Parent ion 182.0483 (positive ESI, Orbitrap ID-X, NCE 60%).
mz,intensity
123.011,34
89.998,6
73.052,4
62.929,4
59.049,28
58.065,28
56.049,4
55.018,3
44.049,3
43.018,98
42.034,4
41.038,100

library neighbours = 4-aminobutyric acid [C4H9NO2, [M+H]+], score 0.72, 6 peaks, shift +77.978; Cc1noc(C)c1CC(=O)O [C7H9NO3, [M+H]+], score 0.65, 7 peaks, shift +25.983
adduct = [M+H]+
formula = C5H11NO4S
rdbe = 1
class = Organic sulfonic acids and derivatives / Organosulfonic acids and derivatives
smiles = CC(=O)NCCCS(=O)(=O)O
name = Acamprosate
